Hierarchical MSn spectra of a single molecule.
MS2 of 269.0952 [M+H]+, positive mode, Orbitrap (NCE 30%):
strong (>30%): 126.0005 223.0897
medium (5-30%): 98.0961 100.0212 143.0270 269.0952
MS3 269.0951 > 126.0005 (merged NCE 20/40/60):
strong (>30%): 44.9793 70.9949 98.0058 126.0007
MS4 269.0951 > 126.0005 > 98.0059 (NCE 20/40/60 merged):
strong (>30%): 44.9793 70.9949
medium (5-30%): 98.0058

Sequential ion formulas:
C12H17N2O3S+ -(C7H13NO2)-> C5H4NOS+ -(CO)-> C4H4NS+
Formula: C12H16N2O3S
Name: 1-(4-methyl-1,3-thiazole-5-amido)cyclohexane-1-carboxylic acid
Smiles: Cc1ncsc1C(=O)NC1(C(=O)O)CCCCC1
